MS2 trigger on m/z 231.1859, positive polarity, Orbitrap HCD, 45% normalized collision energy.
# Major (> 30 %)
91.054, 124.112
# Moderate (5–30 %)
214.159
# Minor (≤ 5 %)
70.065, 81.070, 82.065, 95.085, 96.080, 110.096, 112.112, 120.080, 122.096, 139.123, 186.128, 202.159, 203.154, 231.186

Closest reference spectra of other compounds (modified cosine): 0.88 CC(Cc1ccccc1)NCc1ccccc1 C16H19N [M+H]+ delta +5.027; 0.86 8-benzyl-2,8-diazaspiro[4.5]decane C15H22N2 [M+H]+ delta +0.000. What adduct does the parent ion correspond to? [M+H]+. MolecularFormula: C15H22N2. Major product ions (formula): 214.159 C15H20N+; 124.112 C8H14N+; 91.054 C7H7+. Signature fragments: 91.054 = benzyl/tropylium. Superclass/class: Organoheterocyclic compounds > Piperidines > Benzylpiperidines. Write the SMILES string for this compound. c1ccc(CN2CCCCC23CCNC3)cc1. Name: 6-benzyl-2,6-diazaspiro[4.5]decane.
